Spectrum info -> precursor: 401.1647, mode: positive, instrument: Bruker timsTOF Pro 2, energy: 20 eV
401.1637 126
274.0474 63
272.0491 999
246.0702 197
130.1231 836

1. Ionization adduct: [M+H]+
2. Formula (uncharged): C20H24N4O3S
3. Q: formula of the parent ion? C20H25N4O3S+
4. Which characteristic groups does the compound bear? lactam; urea; benzene ring; thiazole
5. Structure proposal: c1cc(-c2csc(NC(=O)NC(C)CC3CCOC3)n2)cc2c1NC(=O)CC2
